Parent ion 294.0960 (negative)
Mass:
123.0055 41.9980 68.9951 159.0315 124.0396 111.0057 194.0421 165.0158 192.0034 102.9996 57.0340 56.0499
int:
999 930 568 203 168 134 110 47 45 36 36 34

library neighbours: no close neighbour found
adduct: [M-H]-
formula: C12H16F3NO4
precursor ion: C12H15F3NO4-
smiles: CC(C)(C)OC(=O)N1CCC(=O)C(C(=O)C(F)(F)F)C1
instrument: Orbitrap ID-X
collision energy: NCE 60%
